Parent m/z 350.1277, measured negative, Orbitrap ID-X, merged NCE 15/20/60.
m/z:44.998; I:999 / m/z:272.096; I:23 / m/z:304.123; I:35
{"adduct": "[M+HCOO]-", "formula": "C13H23NO5S", "precursor_ion": "C14H24NO7S-", "name": "rac-methyl (1R,2R)-1-[(3,3-dimethylbutanamido)methyl]-2-methanesulfonylcyclopropane-1-carboxylate", "smiles": "C1(S(C)(=O)=O)CC1(CNC(=O)CC(C)(C)C)C(=O)OC"}
